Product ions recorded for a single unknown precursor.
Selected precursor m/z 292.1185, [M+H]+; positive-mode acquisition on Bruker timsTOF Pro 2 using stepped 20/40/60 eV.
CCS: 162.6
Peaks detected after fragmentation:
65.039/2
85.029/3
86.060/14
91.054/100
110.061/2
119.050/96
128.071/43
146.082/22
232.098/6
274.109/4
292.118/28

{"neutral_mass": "291.1107", "precursor_ion": "C15H18NO5+", "fragments": "146.082 C6H12NO3+; 128.071 C6H10NO2+; 119.050 C8H7O+; 91.054 C7H7+; 86.060 C4H8NO+", "diagnostic_ions": "91.054 = benzyl/tropylium", "formula": "C15H17NO5", "rdbe": "8", "groups": "carboxylic acid, amide, benzene ring, morpholine", "smiles": "c12ccccc1OCC2C(=O)N1CCOC(CC(=O)O)C1"}
